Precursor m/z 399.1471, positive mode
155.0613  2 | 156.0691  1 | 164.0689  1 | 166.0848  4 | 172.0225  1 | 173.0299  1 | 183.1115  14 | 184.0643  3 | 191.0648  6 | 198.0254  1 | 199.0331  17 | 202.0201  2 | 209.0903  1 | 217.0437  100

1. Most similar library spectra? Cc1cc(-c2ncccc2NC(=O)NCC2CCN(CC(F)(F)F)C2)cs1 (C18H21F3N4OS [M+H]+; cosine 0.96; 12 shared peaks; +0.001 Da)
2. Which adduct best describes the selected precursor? [M+H]+
3. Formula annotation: C18H21F3N4OS
4. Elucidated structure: Cc1ccc(-c2ncccc2NC(=O)NCC2CCN(CC(F)(F)F)C2)s1
5. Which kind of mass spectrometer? Bruker timsTOF Pro 2
6. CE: stepped 20/40/60 eV
7. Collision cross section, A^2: 185.8
